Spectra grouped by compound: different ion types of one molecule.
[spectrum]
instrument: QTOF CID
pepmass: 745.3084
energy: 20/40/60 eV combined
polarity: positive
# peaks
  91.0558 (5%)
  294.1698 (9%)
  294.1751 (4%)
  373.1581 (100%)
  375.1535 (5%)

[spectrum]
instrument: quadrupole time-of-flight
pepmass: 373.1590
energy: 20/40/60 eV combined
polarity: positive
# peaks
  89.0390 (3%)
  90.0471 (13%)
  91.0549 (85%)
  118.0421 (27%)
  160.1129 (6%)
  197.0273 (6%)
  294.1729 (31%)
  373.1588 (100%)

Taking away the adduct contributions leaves 372.1506 from 745.3084 as [2M+H]+, 372.1517 from 373.1590 as [M+H]+.
1. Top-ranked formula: C20H24N2O3S
2. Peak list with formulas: from the [2M+H]+ precursor, 373.1581 C20H25N2O3S+, 91.0558 C7H7+
3. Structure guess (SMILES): CS(=O)(=O)Cc1ccc(C(=O)NC2CCN(Cc3ccccc3)C2)cc1
